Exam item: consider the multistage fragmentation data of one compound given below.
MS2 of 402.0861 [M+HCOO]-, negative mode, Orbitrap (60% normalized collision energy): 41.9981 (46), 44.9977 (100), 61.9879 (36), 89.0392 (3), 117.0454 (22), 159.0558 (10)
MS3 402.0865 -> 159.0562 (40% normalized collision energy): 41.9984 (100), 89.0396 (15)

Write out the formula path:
C19H17ClN3O5- -(C10H10ClNO4)-> C9H7N2O-
Q: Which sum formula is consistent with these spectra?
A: C18H16ClN3O3
Q: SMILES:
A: COc1cc(Cl)cc(C(=O)NCCc2nnc(-c3ccccc3)o2)c1
